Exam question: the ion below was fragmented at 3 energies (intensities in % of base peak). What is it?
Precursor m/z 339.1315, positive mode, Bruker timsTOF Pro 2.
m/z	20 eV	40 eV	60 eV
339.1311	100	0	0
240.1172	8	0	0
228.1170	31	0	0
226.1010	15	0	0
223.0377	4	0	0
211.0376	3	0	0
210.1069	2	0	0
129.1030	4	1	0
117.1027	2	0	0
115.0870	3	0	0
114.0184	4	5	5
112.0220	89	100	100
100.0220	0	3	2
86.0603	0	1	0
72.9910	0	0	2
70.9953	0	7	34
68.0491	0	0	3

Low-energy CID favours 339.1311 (C15H23N4OS2+), whereas high-energy CID favours 112.0220 (C5H6NS+).
Which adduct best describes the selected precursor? [M+H]+
State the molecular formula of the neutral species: C15H22N4OS2
In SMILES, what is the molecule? Cc1ncc(CN2CCN(Cc3cnc(C)s3)CC(O)C2)s1
